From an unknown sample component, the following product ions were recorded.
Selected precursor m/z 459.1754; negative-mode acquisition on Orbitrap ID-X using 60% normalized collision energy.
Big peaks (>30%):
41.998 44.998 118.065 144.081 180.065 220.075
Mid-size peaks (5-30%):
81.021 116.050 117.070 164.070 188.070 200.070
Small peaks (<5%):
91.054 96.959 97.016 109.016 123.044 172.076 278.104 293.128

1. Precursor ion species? [M+HCOO]-
2. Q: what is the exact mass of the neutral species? 414.1791
3. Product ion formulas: 180.065 C9H10NO3-, 144.081 C10H10N-, 118.065 C8H8N-, 44.998 CHO2-, 41.998 CNO-
4. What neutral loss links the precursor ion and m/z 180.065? C14H17NO5
5. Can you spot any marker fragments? 41.998 = cyanate
6. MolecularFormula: C22H26N2O6
7. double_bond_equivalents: 11
8. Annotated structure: COC(=O)C(Cc1ccccc1)NC(=O)CCNC(=O)c1ccc(OC)c(OC)c1
